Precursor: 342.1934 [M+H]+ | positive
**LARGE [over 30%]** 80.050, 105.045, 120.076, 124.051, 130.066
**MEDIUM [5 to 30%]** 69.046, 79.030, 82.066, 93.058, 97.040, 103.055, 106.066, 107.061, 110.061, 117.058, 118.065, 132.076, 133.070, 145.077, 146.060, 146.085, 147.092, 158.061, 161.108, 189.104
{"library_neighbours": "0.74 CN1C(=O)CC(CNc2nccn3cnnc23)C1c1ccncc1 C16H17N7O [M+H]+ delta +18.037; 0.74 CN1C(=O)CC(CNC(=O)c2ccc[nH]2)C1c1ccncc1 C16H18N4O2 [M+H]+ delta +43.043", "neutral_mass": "341.1852", "formula": "C18H23N5O2", "precursor_ion": "C18H24N5O2+", "groups": "lactam; pyridine", "smiles": "CC(C)Oc1nccnc1NCC1CC(=O)N(C)C1c1ccncc1", "instrument": "Bruker timsTOF Pro 2", "collision_energy": "60 eV", "ccs": "187.5"}
